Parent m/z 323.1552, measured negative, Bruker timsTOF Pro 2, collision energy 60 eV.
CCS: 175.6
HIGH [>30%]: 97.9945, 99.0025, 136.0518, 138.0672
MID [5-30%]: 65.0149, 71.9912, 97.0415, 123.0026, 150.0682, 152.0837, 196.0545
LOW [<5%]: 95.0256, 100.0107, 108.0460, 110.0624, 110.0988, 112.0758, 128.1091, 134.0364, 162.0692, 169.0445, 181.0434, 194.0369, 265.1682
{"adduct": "[M-H]-", "formula": "C15H24N4O2S", "rdbe": "6", "smiles": "CCC(C)(C)NC(=O)CN1CCCC1C(=O)Nc1nccs1"}
